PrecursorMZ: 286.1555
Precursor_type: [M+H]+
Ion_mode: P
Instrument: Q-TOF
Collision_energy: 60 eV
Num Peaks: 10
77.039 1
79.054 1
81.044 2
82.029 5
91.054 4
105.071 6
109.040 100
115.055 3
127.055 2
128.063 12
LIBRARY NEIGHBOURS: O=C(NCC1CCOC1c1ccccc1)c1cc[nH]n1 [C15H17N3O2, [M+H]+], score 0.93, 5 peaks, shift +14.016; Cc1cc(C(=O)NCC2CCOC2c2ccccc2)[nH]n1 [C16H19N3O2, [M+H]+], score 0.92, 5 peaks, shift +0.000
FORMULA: C16H19N3O2
FRAGMENTS: 128.063 C10H8+, 109.040 C5H5N2O+, 105.071 C8H9+, 91.054 C7H7+, 82.029 C4H4NO+
RDBE: 9
SMILES: Cn1cc(C(=O)NCC2CCOC2c2ccccc2)cn1
